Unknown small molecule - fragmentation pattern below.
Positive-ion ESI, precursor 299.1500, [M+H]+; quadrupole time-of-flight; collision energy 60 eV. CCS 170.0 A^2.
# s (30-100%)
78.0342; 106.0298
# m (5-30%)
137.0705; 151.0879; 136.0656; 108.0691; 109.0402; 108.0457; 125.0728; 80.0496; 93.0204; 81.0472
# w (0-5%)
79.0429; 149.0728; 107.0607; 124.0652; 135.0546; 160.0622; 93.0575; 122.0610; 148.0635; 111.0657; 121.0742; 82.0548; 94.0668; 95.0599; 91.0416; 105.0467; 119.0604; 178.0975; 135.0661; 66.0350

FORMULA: C16H18N4O2
NAME: 1-(5-methoxypyridin-2-yl)-4-(pyridine-4-carbonyl)piperazine
SMILES: COc1ccc(N2CCN(C(=O)c3ccncc3)CC2)nc1
